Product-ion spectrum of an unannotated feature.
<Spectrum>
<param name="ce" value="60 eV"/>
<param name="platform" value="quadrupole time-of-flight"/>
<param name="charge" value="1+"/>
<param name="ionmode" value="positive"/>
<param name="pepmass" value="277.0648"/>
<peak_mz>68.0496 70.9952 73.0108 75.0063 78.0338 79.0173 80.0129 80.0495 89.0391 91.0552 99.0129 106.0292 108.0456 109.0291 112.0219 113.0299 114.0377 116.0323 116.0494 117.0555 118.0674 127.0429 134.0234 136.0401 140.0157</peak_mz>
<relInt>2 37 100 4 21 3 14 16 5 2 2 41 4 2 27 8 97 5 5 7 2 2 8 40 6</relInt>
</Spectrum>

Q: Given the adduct [M+H]+, what is the neutral mass? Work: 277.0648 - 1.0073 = 276.0575 Da.
Candidates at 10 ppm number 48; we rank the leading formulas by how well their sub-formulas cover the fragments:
C10H13FN2O4S -1.7 ppm, 98%
C7H13N6O2PS +6.1 ppm, 98%
C13H12N2O3S +2.4 ppm, 97%
Tie-break: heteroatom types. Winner C13H12N2O3S (+2.4 ppm, RDBE 9); runner-up C10H13FN2O4S needs more element kinds.
Interpreting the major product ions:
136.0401 C7H6NO2+, loss of C6H7NOS
114.0377 C5H8NS+, loss of C8H5NO3
113.0299 C5H7NS+, loss of C8H6NO3
112.0219 C5H6NS+, loss of C8H7NO3
106.0292 C6H4NO+, loss of C7H9NO2S
80.0495 C5H6N+, loss of C8H7NO3S
78.0338 C5H4N+, loss of C8H9NO3S
Likely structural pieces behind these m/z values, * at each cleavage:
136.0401 *Nc1ccc2c(c1)OCO2
114.0377 *c1sc(C)nc1C
113.0299 *c1sc(C)nc1C
112.0219 *c1sc(C)nc1C
This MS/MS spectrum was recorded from Cc1nc(C)c(C(=O)Nc2ccc3c(c2)OCO3)s1, which has the formula C13H12N2O3S.
